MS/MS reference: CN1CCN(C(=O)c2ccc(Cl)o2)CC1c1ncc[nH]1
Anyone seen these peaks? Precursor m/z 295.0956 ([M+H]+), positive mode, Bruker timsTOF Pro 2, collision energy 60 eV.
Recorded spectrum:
{69.045, 0.04}
{72.985, 0.13}
{82.053, 0.03}
{83.061, 0.16}
{97.077, 0.31}
{98.085, 0.57}
{100.979, 0.05}
{128.975, 1.00}
{135.092, 0.02}
